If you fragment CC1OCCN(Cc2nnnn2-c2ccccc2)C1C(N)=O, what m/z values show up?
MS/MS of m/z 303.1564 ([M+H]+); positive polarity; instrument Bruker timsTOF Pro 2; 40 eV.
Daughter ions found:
abundant, > 30 % at m/z 100.076.
less abundant, 5–30 % at m/z 112.076, 157.098.
low abundance, ≤ 5 % at m/z 82.066, 131.061.
